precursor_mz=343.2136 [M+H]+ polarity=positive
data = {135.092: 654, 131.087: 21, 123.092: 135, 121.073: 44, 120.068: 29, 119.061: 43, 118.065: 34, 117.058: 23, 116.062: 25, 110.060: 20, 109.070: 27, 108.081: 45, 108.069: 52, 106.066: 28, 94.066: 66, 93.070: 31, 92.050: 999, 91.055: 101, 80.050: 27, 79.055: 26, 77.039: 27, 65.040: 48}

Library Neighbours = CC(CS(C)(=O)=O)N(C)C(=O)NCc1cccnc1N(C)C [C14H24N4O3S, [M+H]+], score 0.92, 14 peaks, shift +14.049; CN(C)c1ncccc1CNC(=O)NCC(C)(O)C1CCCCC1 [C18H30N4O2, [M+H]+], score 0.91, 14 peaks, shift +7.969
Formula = C19H26N4O2
Fragments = 135.092 C8H11N2+; 123.092 C7H11N2+; 108.081 C7H10N+; 108.069 C6H8N2+; 94.066 C6H8N+; 92.050 C6H6N+; 91.055 C7H7+; 65.040 C5H5+
Rdbe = 9
Smiles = CCc1ccc(C2CCCN2C(=O)NCc2cccnc2N(C)C)o1
Name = N-{[2-(dimethylamino)pyridin-3-yl]methyl}-2-(5-ethylfuran-2-yl)pyrrolidine-1-carboxamide
Instrument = Bruker timsTOF Pro 2
Collision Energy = 60 eV
Ccs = 184.7
